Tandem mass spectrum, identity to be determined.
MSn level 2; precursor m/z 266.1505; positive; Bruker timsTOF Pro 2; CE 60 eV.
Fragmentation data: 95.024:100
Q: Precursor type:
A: [M+H]+
Q: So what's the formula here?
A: C13H19N3O3
Q: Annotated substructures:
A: carboxylic acid; amide; pyrazole
Q: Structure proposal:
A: CN(CCC(=O)O)C(=O)c1ccn(C2CCCC2)n1
